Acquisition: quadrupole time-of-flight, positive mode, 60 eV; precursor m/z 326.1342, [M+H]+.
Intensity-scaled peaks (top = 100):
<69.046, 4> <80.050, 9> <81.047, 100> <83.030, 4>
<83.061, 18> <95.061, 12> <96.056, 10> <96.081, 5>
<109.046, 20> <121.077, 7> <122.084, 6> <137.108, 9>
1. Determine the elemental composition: C15H20FN3O2S
2. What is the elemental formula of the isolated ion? C15H21FN3O2S+
3. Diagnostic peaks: 109.046 = fluorobenzyl
4. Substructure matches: sulfonamide, benzene ring, imidazole, aryl fluoride
5. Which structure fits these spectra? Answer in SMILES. Cc1ccc(S(=O)(=O)NCc2nccn2CC(C)C)cc1F
